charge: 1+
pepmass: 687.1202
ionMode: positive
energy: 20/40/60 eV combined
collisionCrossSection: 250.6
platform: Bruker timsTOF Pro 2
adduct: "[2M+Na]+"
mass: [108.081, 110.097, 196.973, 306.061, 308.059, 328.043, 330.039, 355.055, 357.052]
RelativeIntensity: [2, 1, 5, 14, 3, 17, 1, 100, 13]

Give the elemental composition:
C16H16N2O2S2
Predicted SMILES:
N#CC1(N(C2CC2)S(=O)(=O)c2csc3ccccc23)CCC1
Title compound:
N-(1-cyanocyclobutyl)-N-cyclopropyl-1-benzothiophene-3-sulfonamide
